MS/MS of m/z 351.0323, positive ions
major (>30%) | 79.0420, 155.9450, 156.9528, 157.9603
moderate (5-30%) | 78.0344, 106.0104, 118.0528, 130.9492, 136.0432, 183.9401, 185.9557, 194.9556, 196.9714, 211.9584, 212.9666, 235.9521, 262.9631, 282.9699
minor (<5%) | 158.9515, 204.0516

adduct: [M+H]+
formula: C13H14BrF3N2O
fragments: 282.9699 C8H7BrF3N2O+, 262.9631 C8H6BrF2N2O+, 185.9557 C6H5BrNO+, 157.9603 C5H5BrN+, 79.0420 C5H5N+
rdbe: 6
smiles: CC(C1CC1)N(CC(F)(F)F)C(=O)c1cncc(Br)c1
instrument: Bruker timsTOF Pro 2
collision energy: 60 eV
ccs: 169.9
